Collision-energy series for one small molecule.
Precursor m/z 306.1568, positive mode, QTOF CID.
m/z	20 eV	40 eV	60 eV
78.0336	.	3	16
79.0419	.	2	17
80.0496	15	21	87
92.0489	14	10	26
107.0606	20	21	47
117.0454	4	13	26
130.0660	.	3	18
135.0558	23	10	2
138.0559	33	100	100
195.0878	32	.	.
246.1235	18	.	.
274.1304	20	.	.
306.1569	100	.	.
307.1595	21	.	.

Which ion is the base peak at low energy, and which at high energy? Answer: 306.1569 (C14H20N5O3+) and 138.0559 (C7H8NO2+), respectively.
Question: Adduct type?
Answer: [M+H]+
Question: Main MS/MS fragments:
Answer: 274.1304 C13H16N5O2+, 195.0878 C8H11N4O2+, 138.0559 C7H8NO2+, 135.0558 C7H7N2O+, 117.0454 C7H5N2+, 107.0606 C6H7N2+, 92.0489 C6H6N+, 80.0496 C5H6N+
Question: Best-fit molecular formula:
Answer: C14H19N5O3
Question: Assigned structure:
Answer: c1(C2CN(C(=O)c3cc(C(C)C)on3)CC2OC)c[nH]nn1
